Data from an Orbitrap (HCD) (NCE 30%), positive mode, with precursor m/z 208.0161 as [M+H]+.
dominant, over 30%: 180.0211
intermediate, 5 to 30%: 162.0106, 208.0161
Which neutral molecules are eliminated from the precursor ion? CO (carbon monoxide) to 180.0211, CH2O2 (formic acid (or H2O + CO)) to 162.0106. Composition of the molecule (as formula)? C10H6ClNO2. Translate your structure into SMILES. O=C(O)c1nc2ccccc2cc1Cl. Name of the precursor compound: 3-chloroquinoline-2-carboxylic acid.
